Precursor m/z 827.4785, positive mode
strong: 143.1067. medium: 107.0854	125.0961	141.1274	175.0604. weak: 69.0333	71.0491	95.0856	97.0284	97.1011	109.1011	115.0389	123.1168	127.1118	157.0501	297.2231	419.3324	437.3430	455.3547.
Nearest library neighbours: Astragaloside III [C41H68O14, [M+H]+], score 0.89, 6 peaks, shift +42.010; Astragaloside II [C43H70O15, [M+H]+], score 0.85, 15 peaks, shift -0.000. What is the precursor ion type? [M+H]+. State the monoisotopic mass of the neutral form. 826.4715. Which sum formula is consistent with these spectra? C43H70O15. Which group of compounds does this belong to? Steroidal glycosides. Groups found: ester; alcohol; glycoside; steroid-type tetracycle. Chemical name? Isoastragaloside II. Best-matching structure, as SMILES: CC(=O)OC1C(O)COC(OC2CCC34CC35CCC3(C)C(C6(C)CCC(C(C)(C)O)O6)C(O)CC3(C)C5CC(OC3OC(CO)C(O)C(O)C3O)C4C2(C)C)C1O. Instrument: Orbitrap ID-X. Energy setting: NCE 20%.
